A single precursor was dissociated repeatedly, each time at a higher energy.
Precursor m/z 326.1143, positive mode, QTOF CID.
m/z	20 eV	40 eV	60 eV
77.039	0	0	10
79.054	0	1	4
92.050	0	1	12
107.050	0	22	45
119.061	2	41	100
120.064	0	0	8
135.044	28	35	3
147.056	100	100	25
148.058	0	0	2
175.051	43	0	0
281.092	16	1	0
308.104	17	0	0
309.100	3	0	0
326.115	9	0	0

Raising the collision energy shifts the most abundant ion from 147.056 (C8H7N2O+) to 119.061 (C7H7N2+).
- Ionization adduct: [M+H]+
- Determine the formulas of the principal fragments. 308.104 C17H14N3O3+; 175.051 C9H7N2O2+; 147.056 C8H7N2O+; 135.044 C8H7O2+; 119.061 C7H7N2+; 107.050 C7H7O+; 77.039 C6H5+
- Elemental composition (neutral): C17H15N3O4
- Top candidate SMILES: O=C(Cn1c(=O)[nH]c2ccccc21)NCc1ccc(C(=O)O)cc1
- Proper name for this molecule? 4-{[2-(2-oxo-2,3-dihydro-1H-1,3-benzodiazol-1-yl)acetamido]methyl}benzoic acid
